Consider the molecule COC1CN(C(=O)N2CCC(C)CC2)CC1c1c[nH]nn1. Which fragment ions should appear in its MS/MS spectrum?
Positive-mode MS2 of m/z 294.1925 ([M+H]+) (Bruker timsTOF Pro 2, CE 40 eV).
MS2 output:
80.050 19
83.086 50
92.050 28
94.065 18
96.056 30
100.040 19
100.113 14
126.092 100
Ion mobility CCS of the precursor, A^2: 168.4
